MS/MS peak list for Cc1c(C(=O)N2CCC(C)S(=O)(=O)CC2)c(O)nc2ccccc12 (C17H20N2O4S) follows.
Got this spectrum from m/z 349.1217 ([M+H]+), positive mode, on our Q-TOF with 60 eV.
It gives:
130.0661 (100, C9H8N+), 186.0559 (41, C11H8NO2+), 103.0552 (19), 115.0552 (6), 77.0398 (3, C6H5+), 128.0508 (3, C9H6N+)
